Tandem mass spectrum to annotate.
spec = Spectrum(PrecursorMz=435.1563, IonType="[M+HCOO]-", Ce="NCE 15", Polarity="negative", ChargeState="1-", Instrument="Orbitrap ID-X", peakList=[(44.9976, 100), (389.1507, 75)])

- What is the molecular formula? C23H22N2O4
- What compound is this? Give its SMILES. CCN1C(=O)c2ccccc2Oc2ccc(C(=O)NC(C)Cc3ccco3)cc21
- Which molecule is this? 10-ETHYL-N-[1-(2-FURYL)-2-PROPANYL]-11-OXO-10,11-DIHYDRODIBENZO[B,F][1,4]OXAZEPINE-8-CARBOXAMIDE
